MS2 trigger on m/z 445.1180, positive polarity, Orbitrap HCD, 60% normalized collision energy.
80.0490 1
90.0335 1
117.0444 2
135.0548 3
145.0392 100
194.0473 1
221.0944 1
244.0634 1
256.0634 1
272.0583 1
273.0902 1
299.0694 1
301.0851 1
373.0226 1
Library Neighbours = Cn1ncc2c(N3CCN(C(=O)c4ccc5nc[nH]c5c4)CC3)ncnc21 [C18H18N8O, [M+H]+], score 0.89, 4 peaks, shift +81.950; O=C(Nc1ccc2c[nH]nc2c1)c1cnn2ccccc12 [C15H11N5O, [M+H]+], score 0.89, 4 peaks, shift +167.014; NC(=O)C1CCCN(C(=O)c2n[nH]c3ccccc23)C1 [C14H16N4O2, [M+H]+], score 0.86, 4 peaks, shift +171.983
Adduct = [M+H]+
Candidate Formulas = C13H25F4N2O6PS (0.0 ppm), C12H22ClFN8O5S (+0.2 ppm), C23H17ClN6O2 (+1.3 ppm), C22H21ClF4O3 (-1.8 ppm), C18H18Cl2N10 (+3.2 ppm); 167 CHNOPSFCl formulas within 5 ppm
Formula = C23H17ClN6O2
Precursor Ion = C23H18ClN6O2+
Smiles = O=C(c1ccc2nc[nH]c2c1)N1CCc2c(nc3cc(-c4ccccc4Cl)[nH]n3c2=O)C1
